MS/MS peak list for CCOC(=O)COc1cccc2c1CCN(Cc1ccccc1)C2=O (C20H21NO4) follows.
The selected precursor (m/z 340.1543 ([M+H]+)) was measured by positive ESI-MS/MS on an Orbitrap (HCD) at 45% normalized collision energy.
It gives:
> 91.054 -> 100
> 145.028 -> 5
> 262.107 -> 8
